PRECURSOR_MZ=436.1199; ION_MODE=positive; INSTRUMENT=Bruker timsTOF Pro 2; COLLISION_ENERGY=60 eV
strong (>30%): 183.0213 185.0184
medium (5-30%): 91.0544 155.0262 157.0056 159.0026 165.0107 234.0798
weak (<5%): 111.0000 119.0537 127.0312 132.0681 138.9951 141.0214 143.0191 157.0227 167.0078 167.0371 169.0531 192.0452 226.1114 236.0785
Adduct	[M+H]+
Neutral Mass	435.1116
Candidate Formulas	C19H22ClN5O3S (-1.3 ppm), C21H23Cl2N3O3 (+2.2 ppm), C11H27Cl2N9OS2 (-7.1 ppm), C16H18F4N5O3P (+9.8 ppm); 234 CHNOPSFCl formulas within 10 ppm
Formula	C21H23Cl2N3O3
Fragments	183.0213 C9H8ClO2+, 157.0056 C7H6ClO2+, 155.0262 C8H8ClO+
Diagnostic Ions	91.0544 = benzyl/tropylium
Smiles	CN1CCN(c2ccc(Cl)cc2NC(=O)Cc2cc(Cl)c3c(c2)OCCO3)CC1
Name	2-(8-chloro-2,3-dihydro-1,4-benzodioxin-6-yl)-N-[5-chloro-2-(4-methylpiperazin-1-yl)phenyl]acetamide
